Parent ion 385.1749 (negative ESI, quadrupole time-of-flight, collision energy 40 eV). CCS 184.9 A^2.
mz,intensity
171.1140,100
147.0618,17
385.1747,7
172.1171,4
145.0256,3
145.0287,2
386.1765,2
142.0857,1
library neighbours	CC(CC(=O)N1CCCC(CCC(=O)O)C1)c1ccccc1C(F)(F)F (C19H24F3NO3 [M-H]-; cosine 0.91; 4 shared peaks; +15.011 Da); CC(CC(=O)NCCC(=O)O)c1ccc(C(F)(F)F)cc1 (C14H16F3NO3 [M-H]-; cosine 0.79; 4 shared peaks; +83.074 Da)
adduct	[M-H]-
neutral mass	386.1817
candidate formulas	C19H25F3N2O3 (+1.2 ppm), C21H32ClFOS (-6.4 ppm), C13H26N10S2 (+10.0 ppm); 87 CHNOPSFCl formulas within 10 ppm
formula	C19H25F3N2O3
precursor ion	C19H24F3N2O3-
fragments	171.1140 C8H15N2O2-; 147.0618 C10H8F-; 145.0256 C7H4F3-
rdbe	7
smiles	C(F)(F)(F)c1ccccc1C(C)CC(=O)N1CCC(N(C)CC(=O)O)CC1
name	2-[methyl(1-{3-[2-(trifluoromethyl)phenyl]butanoyl}piperidin-4-yl)amino]acetic acid
